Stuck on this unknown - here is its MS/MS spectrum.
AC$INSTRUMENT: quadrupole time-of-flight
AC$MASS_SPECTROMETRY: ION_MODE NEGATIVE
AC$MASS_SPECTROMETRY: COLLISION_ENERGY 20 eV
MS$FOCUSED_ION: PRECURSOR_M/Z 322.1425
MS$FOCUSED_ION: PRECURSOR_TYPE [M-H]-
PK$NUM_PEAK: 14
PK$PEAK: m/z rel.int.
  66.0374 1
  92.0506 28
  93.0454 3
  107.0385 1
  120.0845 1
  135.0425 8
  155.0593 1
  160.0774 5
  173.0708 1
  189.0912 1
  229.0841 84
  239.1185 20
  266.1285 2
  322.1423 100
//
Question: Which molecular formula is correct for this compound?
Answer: C16H17N7O
Question: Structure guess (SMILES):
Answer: c1cccc(NC(=O)C2CCCN(c3ccc4nnnn4n3)C2)c1
